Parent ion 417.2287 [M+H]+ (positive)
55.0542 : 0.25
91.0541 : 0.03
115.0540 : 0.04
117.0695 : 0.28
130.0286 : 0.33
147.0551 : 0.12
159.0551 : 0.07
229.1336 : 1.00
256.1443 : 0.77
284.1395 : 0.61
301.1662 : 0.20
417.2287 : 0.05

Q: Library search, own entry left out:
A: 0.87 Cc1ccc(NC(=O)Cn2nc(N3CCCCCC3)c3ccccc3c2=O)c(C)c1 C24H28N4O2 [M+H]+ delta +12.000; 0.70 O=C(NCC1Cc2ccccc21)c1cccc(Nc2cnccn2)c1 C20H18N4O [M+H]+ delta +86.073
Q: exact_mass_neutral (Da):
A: 416.2212
Q: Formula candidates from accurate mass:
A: C25H28N4O2 (+0.5 ppm), C15H34FN4O6P (+3.4 ppm), C11H33N10O3PS (+4.5 ppm); 51 CHNOPSFCl formulas within 5 ppm
Q: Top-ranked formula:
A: C25H28N4O2
Q: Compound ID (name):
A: 2-[4-(AZEPAN-1-YL)-1-OXO-1,2-DIHYDROPHTHALAZIN-2-YL]-N-(2,3-DIHYDRO-1H-INDEN-1-YL)ACETAMIDE
Q: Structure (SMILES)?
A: O=C(Cn1nc(N2CCCCCC2)c2ccccc2c1=O)NC1CCc2ccccc21
Q: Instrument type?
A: Orbitrap ID-X, MSn scans merged into one pseudo-MS2
Q: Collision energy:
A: NCE 15/20/40/60 merged
